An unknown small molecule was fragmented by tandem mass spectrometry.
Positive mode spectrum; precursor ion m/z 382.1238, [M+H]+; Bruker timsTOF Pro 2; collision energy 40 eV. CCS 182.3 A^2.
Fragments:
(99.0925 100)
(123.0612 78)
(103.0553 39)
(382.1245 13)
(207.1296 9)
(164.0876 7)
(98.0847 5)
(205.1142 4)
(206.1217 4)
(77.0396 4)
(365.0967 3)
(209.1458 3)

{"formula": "C17H20FN3O4S", "smiles": "NC(=O)c1ccc(S(=O)(=O)N2CCN(CCc3ccccc3F)CC2)o1"}
